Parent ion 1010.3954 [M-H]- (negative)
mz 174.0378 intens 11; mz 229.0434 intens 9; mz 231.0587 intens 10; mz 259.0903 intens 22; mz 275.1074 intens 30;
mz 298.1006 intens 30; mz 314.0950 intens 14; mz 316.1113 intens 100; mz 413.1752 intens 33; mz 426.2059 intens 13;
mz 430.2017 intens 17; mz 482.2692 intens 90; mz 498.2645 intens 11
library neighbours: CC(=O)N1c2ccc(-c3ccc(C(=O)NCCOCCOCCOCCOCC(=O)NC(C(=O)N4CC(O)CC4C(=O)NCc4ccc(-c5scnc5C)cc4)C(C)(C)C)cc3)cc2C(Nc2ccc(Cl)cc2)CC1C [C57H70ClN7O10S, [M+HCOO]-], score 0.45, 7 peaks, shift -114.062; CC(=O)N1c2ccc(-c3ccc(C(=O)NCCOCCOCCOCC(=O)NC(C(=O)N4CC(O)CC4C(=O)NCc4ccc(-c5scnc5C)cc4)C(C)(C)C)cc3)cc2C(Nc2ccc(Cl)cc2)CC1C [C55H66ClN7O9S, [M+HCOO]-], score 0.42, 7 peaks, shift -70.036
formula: C50H62ClN11O6S2
precursor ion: C50H61ClN11O6S2-
smiles: O=C(Nc1c(C)cccc1Cl)c1cnc(Nc2cc(N3CCN(C(=O)CCCCCCC(=O)NC(C(=O)N4CC(O)CC4C(=O)NCc4ccc(-c5scnc5C)cc4)C(C)(C)C)CC3)nc(C)n2)s1
instrument: Orbitrap ID-X
collision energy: NCE 45
